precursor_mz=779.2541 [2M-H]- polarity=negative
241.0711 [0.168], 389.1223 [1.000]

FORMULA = C19H17F3N4O2
RDBE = 12
GROUPS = amide, methoxy, benzene ring, trifluoromethyl
SMILES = COc1ccccc1CC(=O)NC(c1cccc(C(F)(F)F)c1)c1nnc[nH]1
INSTRUMENT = Bruker timsTOF Pro 2
COLLISION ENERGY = 40 eV
CCS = 261.1
